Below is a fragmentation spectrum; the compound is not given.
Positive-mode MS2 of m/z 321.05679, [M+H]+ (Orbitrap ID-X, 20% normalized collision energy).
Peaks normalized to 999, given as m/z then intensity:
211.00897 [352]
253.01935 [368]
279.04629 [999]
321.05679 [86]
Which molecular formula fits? C14H13ClN4OS. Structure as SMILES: CC(=O)N(CCn1cccn1)c1nc2c(Cl)cccc2s1.
